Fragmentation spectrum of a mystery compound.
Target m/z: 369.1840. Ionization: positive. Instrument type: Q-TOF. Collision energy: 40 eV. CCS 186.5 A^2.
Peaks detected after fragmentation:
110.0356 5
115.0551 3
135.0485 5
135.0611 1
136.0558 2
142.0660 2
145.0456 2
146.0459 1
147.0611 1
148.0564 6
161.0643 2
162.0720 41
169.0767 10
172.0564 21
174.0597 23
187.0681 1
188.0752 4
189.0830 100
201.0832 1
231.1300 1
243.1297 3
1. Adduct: [M+H]+
2. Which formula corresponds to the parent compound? C19H21FN6O
3. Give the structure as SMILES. C1(C)(C)Cc2c(cnn2-c2ccc(F)cc2)CN(C(=O)c2ncn(C)n2)C1
